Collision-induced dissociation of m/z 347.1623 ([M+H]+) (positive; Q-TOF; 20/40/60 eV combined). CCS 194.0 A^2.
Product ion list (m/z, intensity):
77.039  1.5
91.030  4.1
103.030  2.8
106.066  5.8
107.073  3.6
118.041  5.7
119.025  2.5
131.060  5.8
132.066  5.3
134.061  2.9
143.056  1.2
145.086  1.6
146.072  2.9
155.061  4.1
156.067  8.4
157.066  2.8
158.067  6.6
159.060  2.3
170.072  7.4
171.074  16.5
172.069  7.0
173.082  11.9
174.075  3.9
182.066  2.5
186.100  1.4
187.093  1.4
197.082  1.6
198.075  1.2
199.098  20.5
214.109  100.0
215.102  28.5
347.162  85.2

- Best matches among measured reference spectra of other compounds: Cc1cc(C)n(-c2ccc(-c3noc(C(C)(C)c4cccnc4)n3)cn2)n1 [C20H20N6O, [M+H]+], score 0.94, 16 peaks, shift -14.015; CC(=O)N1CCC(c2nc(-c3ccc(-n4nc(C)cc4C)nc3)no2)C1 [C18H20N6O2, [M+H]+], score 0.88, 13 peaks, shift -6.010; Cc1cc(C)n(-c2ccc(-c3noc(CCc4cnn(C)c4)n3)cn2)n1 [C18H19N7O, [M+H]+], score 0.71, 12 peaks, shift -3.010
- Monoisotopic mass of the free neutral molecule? 346.1542
- Formulas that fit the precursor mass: C16H27FN2OS2 (+0.4 ppm), C19H18N6O (+2.4 ppm), C15H23FN2O6 (+2.9 ppm), C9H24FN6O5P (+5.9 ppm); 64 CHNOPSFCl formulas within 10 ppm
- Molecular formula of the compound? C19H18N6O
- Any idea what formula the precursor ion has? C19H19N6O+
- What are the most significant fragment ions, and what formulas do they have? 214.109 C11H12N5+, 170.072 C10H8N3+, 156.067 C10H8N2+, 155.061 C10H7N2+, 118.041 C6H4N3+, 107.073 C7H9N+, 106.066 C7H8N+
- Connectivity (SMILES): Cc1ccc(Cc2nc(-c3ccc(-n4nc(C)cc4C)nc3)no2)cn1
